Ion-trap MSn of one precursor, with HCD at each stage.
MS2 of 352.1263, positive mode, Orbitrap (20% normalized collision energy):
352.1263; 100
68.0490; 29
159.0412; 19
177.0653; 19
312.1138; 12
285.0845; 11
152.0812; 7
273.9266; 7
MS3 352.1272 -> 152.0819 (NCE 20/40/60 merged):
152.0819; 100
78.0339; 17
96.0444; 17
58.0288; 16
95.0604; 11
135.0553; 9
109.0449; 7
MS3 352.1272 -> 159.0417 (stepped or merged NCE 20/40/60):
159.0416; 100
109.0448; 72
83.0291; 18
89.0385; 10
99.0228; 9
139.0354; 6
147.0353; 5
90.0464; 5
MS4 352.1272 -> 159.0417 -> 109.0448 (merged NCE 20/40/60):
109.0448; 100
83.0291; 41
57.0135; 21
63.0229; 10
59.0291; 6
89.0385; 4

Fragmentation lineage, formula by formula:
C17H17F3N3O2+ -(C10H7F3O)-> C7H10N3O+
C17H17F3N3O2+ -(C9H11N3O2)-> C8H6F3+ -(CF2)-> C7H6F+
Precursor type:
[M+H]+
Neutral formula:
C17H16F3N3O2
In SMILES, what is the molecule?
O=C(NCc1cccc(C(F)(F)F)c1)c1ncoc1C1C2CNC1C2
